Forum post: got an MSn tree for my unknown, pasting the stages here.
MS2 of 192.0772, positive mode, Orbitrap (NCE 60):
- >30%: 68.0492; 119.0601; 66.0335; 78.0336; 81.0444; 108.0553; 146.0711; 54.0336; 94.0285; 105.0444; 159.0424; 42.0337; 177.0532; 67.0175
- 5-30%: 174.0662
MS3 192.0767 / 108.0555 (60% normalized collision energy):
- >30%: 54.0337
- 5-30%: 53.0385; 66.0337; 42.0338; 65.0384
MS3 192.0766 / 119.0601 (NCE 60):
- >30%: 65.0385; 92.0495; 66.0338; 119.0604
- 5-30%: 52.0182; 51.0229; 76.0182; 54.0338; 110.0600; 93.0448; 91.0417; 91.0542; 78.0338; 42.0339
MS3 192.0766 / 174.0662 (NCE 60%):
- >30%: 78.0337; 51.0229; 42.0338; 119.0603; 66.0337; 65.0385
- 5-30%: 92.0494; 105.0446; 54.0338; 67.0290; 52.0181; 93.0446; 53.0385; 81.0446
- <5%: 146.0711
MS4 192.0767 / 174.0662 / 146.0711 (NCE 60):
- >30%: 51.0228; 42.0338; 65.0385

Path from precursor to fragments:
C9H10N3O2+, minus H2O gives C9H8N3O+, minus CO gives C8H8N3+
Question: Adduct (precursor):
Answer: [M+H]+
Question: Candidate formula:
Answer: C9H9N3O2
Question: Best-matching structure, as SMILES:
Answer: Cc1cc2ncc(C(=O)O)c(C)n2n1
Question: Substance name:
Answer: 2,7-dimethylpyrazolo[1,5-a]pyrimidine-6-carboxylic acid
